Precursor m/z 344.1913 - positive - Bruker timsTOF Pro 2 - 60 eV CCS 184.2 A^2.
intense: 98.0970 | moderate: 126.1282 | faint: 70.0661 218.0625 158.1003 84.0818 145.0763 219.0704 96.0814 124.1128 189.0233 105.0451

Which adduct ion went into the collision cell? [M+H]+. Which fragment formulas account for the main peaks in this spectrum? 126.1282 C8H16N+, 98.0970 C6H12N+, 70.0661 C4H8N+. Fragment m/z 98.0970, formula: C6H12N+. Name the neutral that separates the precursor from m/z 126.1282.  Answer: C10H10N4S. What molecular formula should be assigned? C18H25N5S. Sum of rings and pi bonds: 9. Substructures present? tertiary amine; thioether; pyridine; piperidine. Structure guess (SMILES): C(=C)Cn1c(SCCCN2CCCCC2)nnc1-c1cccnc1. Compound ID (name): 3-(5-{[3-(piperidin-1-yl)propyl]sulfanyl}-4-(prop-2-en-1-yl)-4H-1,2,4-triazol-3-yl)pyridine.
